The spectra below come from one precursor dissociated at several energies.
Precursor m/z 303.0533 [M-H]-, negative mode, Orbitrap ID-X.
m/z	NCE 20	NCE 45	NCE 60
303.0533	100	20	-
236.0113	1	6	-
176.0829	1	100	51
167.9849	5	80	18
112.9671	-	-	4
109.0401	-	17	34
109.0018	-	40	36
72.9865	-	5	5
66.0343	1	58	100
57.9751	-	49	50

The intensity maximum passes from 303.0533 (C11H10F3N4OS-) at low energy to 66.0343 (C4H4N-) at high energy.
1. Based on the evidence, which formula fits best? C11H11F3N4OS
2. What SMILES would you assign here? O=C(CCCn1cccc1)Nc1nnc(C(F)(F)F)s1
